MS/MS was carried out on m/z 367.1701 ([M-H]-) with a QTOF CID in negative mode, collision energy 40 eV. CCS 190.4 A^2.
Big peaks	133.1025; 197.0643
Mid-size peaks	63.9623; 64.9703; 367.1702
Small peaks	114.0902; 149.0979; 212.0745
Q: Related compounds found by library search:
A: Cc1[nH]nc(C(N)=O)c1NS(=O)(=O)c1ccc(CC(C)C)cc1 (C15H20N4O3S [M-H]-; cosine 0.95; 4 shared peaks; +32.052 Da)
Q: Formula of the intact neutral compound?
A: C18H28N2O4S
Q: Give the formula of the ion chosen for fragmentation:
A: C18H27N2O4S-
Q: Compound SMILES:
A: Cc1cc(C)c(C)c(S(=O)(=O)NCC(=O)N2CC(C)OC(C)C2)c1C
